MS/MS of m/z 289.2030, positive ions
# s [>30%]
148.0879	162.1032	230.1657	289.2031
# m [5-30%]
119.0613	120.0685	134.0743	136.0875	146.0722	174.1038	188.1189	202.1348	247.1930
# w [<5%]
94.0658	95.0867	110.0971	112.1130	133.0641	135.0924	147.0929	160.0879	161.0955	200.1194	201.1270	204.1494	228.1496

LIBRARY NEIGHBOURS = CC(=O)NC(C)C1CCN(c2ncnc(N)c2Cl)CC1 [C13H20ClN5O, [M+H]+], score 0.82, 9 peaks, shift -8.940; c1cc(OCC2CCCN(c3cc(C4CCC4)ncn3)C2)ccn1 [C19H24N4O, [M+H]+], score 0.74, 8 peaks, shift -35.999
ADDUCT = [M+H]+
NEUTRAL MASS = 288.1950
FORMULA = C16H24N4O
PRECURSOR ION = C16H25N4O+
NAME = N-{1-[1-(2-cyclopropylpyrimidin-4-yl)piperidin-4-yl]ethyl}acetamide
SMILES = c1(C2CC2)nccc(N2CCC(C(C)NC(C)=O)CC2)n1
INSTRUMENT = Bruker timsTOF Pro 2
COLLISION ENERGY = 40 eV
CCS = 172.0
